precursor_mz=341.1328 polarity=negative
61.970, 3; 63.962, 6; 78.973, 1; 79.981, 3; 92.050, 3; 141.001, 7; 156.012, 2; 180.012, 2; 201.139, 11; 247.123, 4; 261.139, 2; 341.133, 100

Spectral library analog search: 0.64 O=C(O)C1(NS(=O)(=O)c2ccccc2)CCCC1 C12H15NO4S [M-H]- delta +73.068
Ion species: [M-H]-
Which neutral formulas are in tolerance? C11H18N8O5 (+0.2 ppm), C19H22N2O2S (-0.4 ppm), C14H23ClN6S (+2.1 ppm), C27H18 (-2.3 ppm), C21H23ClO2 (+4.1 ppm); 29 CHNOPSFCl formulas within 5 ppm
Q: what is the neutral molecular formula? C19H22N2O2S
Interpreted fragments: 201.139 C13H17N2-; 141.001 C6H5O2S-; 63.962 O2S-
Notes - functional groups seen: aniline nitrogen, sulfonamide, benzene ring
Translate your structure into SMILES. CC(C)c1cccc(C(C)C)c1NC1=NS(=O)(=O)c2ccccc21
Which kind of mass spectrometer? Orbitrap ID-X
Energy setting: stepped or merged NCE 20/60
